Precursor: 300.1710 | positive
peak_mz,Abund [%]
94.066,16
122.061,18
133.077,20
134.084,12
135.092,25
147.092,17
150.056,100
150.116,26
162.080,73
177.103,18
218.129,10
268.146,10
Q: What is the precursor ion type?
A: [M+H]+
Q: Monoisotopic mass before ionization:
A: 299.1634
Q: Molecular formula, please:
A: C17H21N3O2
Q: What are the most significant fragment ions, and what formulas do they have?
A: 162.080 C9H10N2O+; 150.116 C9H14N2+; 150.056 C8H8NO2+; 135.092 C8H11N2+; 133.077 C8H9N2+
Q: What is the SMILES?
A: CN(C)c1ccccc1N(C)C(=O)c1coc(CC2CC2)n1
Q: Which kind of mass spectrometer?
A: Bruker timsTOF Pro 2
Q: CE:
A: 40 eV
Q: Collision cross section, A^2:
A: 174.0
